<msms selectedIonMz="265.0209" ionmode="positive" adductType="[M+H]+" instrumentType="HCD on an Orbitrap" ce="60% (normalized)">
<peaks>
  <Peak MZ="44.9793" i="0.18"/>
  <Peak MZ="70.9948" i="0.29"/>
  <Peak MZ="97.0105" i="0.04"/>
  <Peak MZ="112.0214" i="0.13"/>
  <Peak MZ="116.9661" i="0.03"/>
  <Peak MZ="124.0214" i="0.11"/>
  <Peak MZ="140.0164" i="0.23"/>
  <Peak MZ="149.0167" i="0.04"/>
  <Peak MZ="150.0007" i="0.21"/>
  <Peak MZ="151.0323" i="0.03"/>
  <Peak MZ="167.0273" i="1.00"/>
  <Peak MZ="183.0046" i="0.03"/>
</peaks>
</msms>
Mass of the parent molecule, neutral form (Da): 264.0140
State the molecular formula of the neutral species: C10H8N4OS2
Give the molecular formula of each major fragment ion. 167.0273 C7H7N2OS+; 150.0007 C7H4NOS+; 149.0167 C7H5N2S+
Canonical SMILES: Cc1csc2c(=O)n(Cc3csnn3)cnc12
